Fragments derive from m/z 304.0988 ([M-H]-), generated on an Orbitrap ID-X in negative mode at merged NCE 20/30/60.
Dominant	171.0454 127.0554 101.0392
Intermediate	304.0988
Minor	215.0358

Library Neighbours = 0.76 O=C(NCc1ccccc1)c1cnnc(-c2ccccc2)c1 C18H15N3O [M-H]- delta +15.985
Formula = C19H15NO3
Precursor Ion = C19H14NO3-
Fragments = 171.0454 C11H7O2-, 127.0554 C10H7-
Smiles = Cc1cccc(NC(=O)c2ccc(C(=O)c3ccccc3)o2)c1
Name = 5-benzoyl-N-(3-methylphenyl)-2-furamide
